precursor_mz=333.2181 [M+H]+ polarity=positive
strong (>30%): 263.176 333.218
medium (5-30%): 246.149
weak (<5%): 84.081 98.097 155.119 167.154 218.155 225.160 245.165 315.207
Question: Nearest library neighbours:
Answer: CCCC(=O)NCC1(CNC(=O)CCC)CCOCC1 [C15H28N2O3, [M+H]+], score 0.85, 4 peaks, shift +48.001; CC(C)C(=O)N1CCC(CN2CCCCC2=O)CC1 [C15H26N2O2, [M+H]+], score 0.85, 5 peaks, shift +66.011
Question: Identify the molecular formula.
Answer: C19H28N2O3
Question: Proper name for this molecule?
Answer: N-({1-[2-(3-methylphenoxy)acetyl]piperidin-3-yl}methyl)butanamide
Question: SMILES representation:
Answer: CCCC(=O)NCC1CCCN(C(=O)COc2cccc(C)c2)C1
Question: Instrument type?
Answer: Bruker timsTOF Pro 2
Question: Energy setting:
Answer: 20 eV
Question: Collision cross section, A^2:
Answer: 183.7
